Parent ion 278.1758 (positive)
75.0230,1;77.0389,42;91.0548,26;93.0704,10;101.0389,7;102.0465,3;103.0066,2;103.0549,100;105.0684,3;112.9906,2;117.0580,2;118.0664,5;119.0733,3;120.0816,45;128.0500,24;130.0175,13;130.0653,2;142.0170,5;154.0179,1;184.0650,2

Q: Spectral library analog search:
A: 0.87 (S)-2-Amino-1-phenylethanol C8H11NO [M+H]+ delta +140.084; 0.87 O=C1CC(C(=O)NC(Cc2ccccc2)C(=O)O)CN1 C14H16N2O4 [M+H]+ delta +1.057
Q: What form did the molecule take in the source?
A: [M+H]+
Q: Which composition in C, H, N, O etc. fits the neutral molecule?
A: C16H23NO3
Q: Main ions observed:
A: 128.0500 C9H6N+, 120.0816 C8H10N+, 103.0549 C8H7+, 91.0548 C7H7+, 77.0389 C6H5+
Q: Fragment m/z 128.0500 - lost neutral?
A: C7H18O3
Q: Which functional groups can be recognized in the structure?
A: amide; methoxy; benzene ring; morpholine
Q: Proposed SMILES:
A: COCCC(=O)N1CC(c2ccccc2)OCC1(C)C
Q: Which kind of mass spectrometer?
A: Bruker timsTOF Pro 2
Q: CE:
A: 60 eV
Q: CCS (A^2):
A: 163.5
